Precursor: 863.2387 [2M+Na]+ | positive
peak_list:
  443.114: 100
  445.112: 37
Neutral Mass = 420.1241
Formula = C24H21ClN2O3
Instrument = Bruker timsTOF Pro 2
Collision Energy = 60 eV
Ccs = 286.1
